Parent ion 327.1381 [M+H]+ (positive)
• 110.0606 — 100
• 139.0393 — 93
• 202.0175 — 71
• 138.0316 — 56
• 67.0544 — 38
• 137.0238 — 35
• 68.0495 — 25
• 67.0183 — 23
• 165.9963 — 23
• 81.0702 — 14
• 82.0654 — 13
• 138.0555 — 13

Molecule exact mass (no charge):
326.1300
Formula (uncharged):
C15H22N2O4S
Which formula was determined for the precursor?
C15H23N2O4S+
Can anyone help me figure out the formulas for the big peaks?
202.0175 C7H8NO4S+; 110.0606 C6H8NO+; 67.0544 C5H7+
Please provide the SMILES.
Cc1oc(C)c(S(N)(=O)=O)c1C(=O)NCCC1=CCCCC1
Which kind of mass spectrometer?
Bruker timsTOF Pro 2
Which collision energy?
60 eV
Collision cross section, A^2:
172.6
